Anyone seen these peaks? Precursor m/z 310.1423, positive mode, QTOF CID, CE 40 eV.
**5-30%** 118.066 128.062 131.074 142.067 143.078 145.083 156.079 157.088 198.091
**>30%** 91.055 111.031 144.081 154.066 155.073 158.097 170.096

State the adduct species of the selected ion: [M+H]+
Candidate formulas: C12H24FN3OS2 (+1.7 ppm), C14H20ClN5O (-2.0 ppm), C15H15N7O (+3.9 ppm), C13H25FNO2PS (+7.3 ppm); 33 CHNOPSFCl formulas within 10 ppm
Give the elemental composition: C15H15N7O
Main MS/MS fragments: 111.031 C3H3N4O+, 91.055 C7H7+
Which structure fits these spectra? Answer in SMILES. Cc1ccc(-n2nnc(C(=O)Nc3nnc[nH]3)c2C2CC2)cc1
